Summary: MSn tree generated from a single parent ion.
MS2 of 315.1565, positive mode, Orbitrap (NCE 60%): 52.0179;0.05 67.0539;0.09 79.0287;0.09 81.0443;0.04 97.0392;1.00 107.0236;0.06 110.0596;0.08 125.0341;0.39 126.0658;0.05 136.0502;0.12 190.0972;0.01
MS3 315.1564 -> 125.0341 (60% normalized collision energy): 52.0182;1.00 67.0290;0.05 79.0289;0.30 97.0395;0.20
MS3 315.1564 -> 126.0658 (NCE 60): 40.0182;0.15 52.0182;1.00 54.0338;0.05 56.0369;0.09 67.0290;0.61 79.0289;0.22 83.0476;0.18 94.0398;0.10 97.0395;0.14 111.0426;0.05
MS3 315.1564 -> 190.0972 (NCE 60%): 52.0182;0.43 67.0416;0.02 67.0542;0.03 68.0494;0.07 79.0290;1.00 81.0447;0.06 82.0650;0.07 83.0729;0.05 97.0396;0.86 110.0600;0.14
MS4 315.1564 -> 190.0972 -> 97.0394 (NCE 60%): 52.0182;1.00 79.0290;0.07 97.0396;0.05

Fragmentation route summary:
C15H19N6O2+ -(C10H11N3O)-> C5H8N3O+
C15H19N6O2+ -(C5H7N3O)-> C10H12N3O+ -(C6H7N)-> C4H5N2O+
Adduct: [M+H]+
Formula: C15H18N6O2
Smiles: COc1nccnc1NC1CCN(C(=O)c2cnccn2)CC1
Name: 3-METHOXY-N-[1-(PYRAZINE-2-CARBONYL)PIPERIDIN-4-YL]PYRAZIN-2-AMINE
